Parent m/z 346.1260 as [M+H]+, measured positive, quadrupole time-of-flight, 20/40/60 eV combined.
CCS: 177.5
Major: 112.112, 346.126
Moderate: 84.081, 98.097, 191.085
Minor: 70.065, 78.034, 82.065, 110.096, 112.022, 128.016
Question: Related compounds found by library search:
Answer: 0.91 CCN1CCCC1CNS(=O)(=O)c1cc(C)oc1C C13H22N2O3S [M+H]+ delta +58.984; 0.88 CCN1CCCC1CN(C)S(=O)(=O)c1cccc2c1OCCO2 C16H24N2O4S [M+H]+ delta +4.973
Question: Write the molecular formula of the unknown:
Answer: C14H23N3O3S2
Question: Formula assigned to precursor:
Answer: C14H24N3O3S2+
Question: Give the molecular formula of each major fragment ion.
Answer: 191.085 C7H15N2O2S+; 112.112 C7H14N+; 112.022 C5H6NS+; 98.097 C6H12N+; 84.081 C5H10N+
Question: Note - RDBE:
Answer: 5
Question: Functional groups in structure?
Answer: amide, tertiary amine, sulfonamide, pyrrolidine, thiophene
Question: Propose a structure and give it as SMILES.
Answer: N(CC1CCCN1CC)S(=O)(=O)c1ccc(CNC(C)=O)s1
